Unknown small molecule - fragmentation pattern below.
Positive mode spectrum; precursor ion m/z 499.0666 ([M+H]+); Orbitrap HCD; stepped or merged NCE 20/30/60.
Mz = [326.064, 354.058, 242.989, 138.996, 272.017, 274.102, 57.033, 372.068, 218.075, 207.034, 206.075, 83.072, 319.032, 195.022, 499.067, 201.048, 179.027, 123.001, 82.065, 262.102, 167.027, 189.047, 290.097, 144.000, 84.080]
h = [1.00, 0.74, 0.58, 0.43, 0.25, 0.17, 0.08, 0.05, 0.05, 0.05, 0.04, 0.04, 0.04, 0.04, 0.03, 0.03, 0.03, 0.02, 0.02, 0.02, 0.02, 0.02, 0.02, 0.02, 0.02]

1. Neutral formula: C20H20ClFN4O4S2
2. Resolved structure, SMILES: CCc1nc(-c2csc(S(=O)(=O)N3CCCC(C(=O)Nc4ccc(F)c(Cl)c4)C3)c2)no1
